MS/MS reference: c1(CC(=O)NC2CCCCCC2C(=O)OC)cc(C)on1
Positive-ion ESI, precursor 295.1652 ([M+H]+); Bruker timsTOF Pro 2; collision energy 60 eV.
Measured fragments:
95.086 : 1.000 | 67.055 : 0.660 | 93.071 : 0.391 | 77.039 : 0.174 | 96.045 : 0.167 | 91.055 : 0.108 | 65.039 : 0.107 | 79.055 : 0.098 | 80.062 : 0.053 | 124.040 : 0.040 | 123.081 : 0.030 | 123.056 : 0.025 | 112.112 : 0.022
